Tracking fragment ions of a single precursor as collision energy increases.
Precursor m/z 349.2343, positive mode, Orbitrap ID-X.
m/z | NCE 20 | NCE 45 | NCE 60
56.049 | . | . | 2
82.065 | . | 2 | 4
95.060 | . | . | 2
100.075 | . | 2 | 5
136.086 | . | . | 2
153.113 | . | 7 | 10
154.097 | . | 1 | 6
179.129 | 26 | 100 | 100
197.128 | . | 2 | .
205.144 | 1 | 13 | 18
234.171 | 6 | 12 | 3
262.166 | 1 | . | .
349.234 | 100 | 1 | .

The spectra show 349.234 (C17H29N6O2+) as the strongest signal at low energy, with 179.129 (C9H15N4+) taking its place at high energy.
Precursor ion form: [M+H]+
Annotated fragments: 234.171 C12H20N5+; 205.144 C11H17N4+; 179.129 C9H15N4+; 153.113 C7H13N4+
Elemental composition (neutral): C17H28N6O2
Resolved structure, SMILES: Cc1cc(N(C)C)nc(N2CCN(CC(=O)N3CCOCC3)CC2)n1
